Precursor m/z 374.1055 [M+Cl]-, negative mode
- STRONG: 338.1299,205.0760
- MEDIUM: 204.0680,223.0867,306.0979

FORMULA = C22H17N3O
RDBE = 16
SMILES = Cc1cccc(NC(=O)c2cc(-c3ccncc3)nc3ccccc23)c1
INSTRUMENT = Orbitrap ID-X
COLLISION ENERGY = stepped or merged NCE 15/20/60
